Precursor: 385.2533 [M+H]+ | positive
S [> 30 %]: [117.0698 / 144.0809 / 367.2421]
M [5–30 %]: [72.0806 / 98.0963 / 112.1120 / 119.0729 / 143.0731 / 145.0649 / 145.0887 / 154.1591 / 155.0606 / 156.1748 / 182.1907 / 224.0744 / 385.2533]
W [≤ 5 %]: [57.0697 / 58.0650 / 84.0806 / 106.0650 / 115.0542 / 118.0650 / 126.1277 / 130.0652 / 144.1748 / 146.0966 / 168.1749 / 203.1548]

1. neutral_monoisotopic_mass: 384.2447
2. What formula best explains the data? C20H36N2O3S
3. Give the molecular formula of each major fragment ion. 367.2421 C20H35N2O2S+, 224.0744 C11H14NO2S+, 154.1591 C10H20N+, 144.0809 C10H10N+, 143.0731 C10H9N+, 119.0729 C8H9N+, 117.0698 C9H9+, 72.0806 C4H10N+
4. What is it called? Ibutilide
5. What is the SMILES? CCCCCCCN(CC)CCCC(O)c1ccc(NS(C)(=O)=O)cc1
6. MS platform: Orbitrap ID-X
7. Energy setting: NCE 20/30/60 merged
